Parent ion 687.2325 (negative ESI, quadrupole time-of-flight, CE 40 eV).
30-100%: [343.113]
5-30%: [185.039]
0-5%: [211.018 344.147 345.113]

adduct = [2M-H]-
neutral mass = 344.1195
formula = C18H20N2O3S
smiles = c1cc(CS(N)(=O)=O)cc(NC(=O)C2CCCc3ccccc32)c1
